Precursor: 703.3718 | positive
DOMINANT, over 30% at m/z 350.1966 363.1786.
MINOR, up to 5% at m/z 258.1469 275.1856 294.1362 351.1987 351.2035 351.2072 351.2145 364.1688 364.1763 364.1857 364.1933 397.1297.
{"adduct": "[2M+Na]+", "formula": "C19H24N4O2", "precursor_ion": "C38H48N8NaO4+", "smiles": "Cc1cccnc1CCCNC(=O)c1ccc(C(=O)N(C)C)nc1C", "instrument": "Bruker timsTOF Pro 2", "collision_energy": "stepped 20/40/60 eV", "ccs": "267.1"}
